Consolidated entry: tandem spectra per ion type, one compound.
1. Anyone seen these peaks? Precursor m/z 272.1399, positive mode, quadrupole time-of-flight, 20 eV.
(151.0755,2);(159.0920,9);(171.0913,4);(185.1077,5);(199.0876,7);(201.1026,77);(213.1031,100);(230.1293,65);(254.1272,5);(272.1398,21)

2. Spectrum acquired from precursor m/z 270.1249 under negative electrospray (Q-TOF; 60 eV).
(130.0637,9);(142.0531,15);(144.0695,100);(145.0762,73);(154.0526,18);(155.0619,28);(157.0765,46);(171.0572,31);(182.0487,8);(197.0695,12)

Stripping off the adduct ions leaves 271.1326 from 272.1399 as [M+H]+; 271.1322 from 270.1249 as [M-H]-.
{"formula": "C15H17N3O2", "fragments": "from the [M-H]- precursor, 171.0572 C10H7N2O-, 157.0765 C10H9N2-, 155.0619 C10H7N2-, 145.0762 C9H9N2-, 144.0695 C9H8N2-", "smiles": "CC(=O)N1CC(C(=O)Nc2ccc3[nH]c(C)cc3c2)C1"}
